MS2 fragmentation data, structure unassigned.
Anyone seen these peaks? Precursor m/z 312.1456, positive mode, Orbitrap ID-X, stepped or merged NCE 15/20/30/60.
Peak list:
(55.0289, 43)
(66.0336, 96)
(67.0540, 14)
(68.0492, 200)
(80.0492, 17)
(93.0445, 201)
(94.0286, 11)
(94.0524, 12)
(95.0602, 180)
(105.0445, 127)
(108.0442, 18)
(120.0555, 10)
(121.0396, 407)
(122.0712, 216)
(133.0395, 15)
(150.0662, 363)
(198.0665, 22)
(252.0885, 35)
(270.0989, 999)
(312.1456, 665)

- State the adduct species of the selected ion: [M+H]+
- Neutral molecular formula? C16H17N5O2
- In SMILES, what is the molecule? CC(C)n1nc(-c2ccco2)cc1NC(=O)Cc1cncnc1
